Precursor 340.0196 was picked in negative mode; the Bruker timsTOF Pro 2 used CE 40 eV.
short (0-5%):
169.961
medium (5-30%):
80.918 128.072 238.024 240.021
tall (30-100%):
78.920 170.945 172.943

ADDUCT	[M-H]-
FORMULA	C14H16BrNO4
GROUPS	carboxylic acid; amide; benzene ring; piperidine; aryl bromide
SMILES	O=C(O)C1CCCN(C(=O)COc2cccc(Br)c2)C1
